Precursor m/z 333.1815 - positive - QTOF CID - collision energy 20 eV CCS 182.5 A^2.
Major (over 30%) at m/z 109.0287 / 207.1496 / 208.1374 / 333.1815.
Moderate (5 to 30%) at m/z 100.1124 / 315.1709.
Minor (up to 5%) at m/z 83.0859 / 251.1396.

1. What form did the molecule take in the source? [M+H]+
2. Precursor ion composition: C18H25N2O4+
3. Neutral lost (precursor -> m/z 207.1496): C6H6O3
4. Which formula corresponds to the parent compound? C18H24N2O4
5. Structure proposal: Cc1occc1C(=O)NCC(CC(C)C)NC(=O)c1ccoc1C
6. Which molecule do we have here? 2-methyl-N-{4-methyl-1-[(2-methylfuran-3-yl)formamido]pentan-2-yl}furan-3-carboxamide
